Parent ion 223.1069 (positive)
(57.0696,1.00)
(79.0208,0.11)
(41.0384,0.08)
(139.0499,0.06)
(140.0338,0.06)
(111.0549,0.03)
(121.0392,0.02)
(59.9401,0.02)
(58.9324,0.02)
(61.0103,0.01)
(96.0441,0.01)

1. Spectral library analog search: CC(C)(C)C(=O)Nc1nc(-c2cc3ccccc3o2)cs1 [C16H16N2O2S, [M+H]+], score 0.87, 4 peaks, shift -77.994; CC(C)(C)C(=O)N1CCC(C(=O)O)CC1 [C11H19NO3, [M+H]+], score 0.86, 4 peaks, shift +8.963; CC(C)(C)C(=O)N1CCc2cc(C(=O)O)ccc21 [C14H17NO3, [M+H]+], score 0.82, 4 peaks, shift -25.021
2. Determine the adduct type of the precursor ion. [M+H]+
3. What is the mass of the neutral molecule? 222.1004
4. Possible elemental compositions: C6H15ClN6O (+0.2 ppm), C9H16F2N2S (-2.7 ppm), C11H14N2O3 (-3.7 ppm), C11H17ClF2 (+4.2 ppm)
5. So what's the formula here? C11H14N2O3
6. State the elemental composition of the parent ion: C11H15N2O3+
7. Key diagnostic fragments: 57.0696 = butyl cation
8. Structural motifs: carboxylic acid; amide; pyridine
9. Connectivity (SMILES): CC(C)(C)C(=O)Nc1ccc(C(=O)O)cn1
10. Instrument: Orbitrap ID-X
11. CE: NCE 60
